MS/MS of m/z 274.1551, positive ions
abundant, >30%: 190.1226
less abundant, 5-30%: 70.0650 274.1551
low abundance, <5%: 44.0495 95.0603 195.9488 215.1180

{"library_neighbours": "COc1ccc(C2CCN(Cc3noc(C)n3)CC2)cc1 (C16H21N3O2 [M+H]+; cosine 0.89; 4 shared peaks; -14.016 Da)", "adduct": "[M+H]+", "candidate_formulas": "C15H19N3O2 (+0.4 ppm), C12H23ClF3N (+2.6 ppm), C10H22F3N3S (-3.0 ppm), C10H20ClN7 (+3.5 ppm), C12H20FN3O3 (-3.8 ppm); 7 CHNOPSFCl formulas within 5 ppm", "formula": "C15H19N3O2", "smiles": "c1(C)nc(CN2CCC(c3ccc(O)cc3)CC2)no1", "instrument": "Orbitrap ID-X", "collision_energy": "NCE 20"}
